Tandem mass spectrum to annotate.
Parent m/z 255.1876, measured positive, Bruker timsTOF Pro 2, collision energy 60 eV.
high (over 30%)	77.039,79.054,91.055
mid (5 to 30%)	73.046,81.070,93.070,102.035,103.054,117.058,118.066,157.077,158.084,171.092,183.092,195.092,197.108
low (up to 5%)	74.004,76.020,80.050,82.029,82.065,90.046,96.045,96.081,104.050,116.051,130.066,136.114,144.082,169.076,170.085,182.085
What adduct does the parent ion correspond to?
[M+H]+
Formula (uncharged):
C14H23FN2O
Which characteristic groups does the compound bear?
amide, primary amine, piperidine
What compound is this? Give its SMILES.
CC1(F)CCN(C(=O)C2CC3CC(N)C3C2)CC1
